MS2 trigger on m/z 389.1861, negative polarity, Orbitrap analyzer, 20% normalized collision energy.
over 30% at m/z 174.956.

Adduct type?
[M+Cl]-
Candidate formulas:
C19H26N6O (-0.3 ppm), C11H28ClFN10 (-1.1 ppm), C18H30N2O5 (+3.5 ppm), C16H32F2N2O2S (+4.1 ppm), C17H31N4O2P (-5.0 ppm); 18 CHNOPSFCl formulas within 5 ppm
Q: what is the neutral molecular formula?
C19H26N6O
